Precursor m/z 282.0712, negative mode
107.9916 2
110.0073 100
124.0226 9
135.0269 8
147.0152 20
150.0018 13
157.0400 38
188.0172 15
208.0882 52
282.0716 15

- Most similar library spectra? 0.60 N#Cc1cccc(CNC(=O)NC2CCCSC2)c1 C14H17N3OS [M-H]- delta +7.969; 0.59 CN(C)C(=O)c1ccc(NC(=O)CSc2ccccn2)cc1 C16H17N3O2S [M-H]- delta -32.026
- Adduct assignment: [M-H]-
- Predicted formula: C15H13N3OS
- Major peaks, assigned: 157.0400 C9H5N2O-, 147.0152 C8H5NS-, 110.0073 C5H4NS-
- what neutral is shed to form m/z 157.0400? C6H7NS
- Can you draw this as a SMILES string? N#CCc1ccc(NC(=O)CSc2ccccn2)cc1
- Instrument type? Bruker timsTOF Pro 2
- Energy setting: stepped 20/40/60 eV
- CCS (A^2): 170.7
